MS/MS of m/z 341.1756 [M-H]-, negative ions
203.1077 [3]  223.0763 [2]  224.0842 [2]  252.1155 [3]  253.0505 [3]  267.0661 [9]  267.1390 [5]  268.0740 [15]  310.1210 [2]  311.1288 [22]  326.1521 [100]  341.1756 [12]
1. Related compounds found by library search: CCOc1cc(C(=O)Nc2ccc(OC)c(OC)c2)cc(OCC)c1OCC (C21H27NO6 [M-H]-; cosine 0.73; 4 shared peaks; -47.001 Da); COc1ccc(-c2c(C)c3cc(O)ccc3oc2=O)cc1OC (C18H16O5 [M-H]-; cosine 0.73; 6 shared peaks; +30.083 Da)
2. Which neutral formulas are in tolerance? C21H26O4 (-0.7 ppm), C13H28ClFN4O3 (-1.5 ppm), C14H32ClN2O3P (-3.0 ppm), C22H27FS (+3.3 ppm), C12H20F2N10 (-3.4 ppm); 22 CHNOPSFCl formulas within 5 ppm
3. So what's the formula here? C21H26O4
4. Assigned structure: COc1c(C(C)C)cc(O)c2c1CCC1C3=C(CCC21C)C(=O)OC3
5. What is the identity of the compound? Neotriptophenolide
6. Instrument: Orbitrap ID-X, MSn scans merged into one pseudo-MS2
7. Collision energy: stepped or merged NCE 20/30/40/60
